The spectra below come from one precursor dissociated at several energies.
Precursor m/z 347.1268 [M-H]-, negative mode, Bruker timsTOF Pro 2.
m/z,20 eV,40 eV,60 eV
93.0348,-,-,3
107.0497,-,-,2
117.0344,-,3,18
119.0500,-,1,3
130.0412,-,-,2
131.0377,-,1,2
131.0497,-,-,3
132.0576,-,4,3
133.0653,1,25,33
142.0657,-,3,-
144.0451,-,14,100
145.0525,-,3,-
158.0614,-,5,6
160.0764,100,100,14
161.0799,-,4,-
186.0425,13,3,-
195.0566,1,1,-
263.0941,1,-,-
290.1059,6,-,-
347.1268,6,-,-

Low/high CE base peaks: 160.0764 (C10H10NO-) / 144.0451 (C9H6NO-).
{"fragments": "186.0425 C8H4N5O-; 160.0764 C10H10NO-; 144.0451 C9H6NO-; 133.0653 C9H9O-; 117.0344 C8H5O-", "formula": "C18H16N6O2", "smiles": "CN(Cc1cc2ccccc2o1)C(=O)Nc1cnn(-c2ncccn2)c1"}
